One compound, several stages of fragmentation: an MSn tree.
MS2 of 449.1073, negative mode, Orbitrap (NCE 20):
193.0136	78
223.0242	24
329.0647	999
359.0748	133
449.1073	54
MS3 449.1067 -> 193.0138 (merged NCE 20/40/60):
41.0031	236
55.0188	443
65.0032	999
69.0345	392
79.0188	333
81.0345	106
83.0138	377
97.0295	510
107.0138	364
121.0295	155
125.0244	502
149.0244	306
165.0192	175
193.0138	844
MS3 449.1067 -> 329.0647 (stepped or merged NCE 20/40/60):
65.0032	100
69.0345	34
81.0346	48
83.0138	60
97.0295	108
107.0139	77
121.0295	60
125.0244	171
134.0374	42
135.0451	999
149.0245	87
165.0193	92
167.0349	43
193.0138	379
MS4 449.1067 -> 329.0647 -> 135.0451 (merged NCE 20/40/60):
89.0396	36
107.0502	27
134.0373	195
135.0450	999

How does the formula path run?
C21H21O11- -(C12H16O6)-> C9H5O5-
C21H21O11- -(C4H8O4)-> C17H13O7- -(C9H6O5)-> C8H7O2-
1. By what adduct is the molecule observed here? [M-H]-
2. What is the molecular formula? C21H22O11
3. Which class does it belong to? Phenylpropanoids and polyketides > Flavonoids > Flavonoid glycosides
4. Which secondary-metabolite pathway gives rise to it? Shikimates and Phenylpropanoids > Flavonoids
5. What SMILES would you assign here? O=C1CC(c2ccc(O)c(O)c2)Oc2cc(O)c(C3OC(CO)C(O)C(O)C3O)c(O)c21
6. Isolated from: Aspalathus linearis
